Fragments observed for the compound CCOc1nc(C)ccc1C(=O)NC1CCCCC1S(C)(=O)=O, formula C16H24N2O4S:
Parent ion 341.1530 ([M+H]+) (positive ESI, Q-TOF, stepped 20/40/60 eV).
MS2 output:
ion 80.050: 7 C5H6N+ | ion 92.050: 3 C6H6N+ | ion 108.045: 13 C6H6NO+ | ion 120.045: 3 C7H6NO+ | ion 135.056: 7 C7H7N2O+
ion 136.040: 100 C7H6NO2+ | ion 138.056: 3 C7H8NO2+ | ion 164.072: 99 C9H10NO2+ | ion 178.090: 2 C7H16NO2S+ | ion 233.129: 6 C13H17N2O2+
ion 313.122: 13 C14H21N2O4S+ | ion 341.153: 21 C16H25N2O4S+
Collision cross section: 177.7
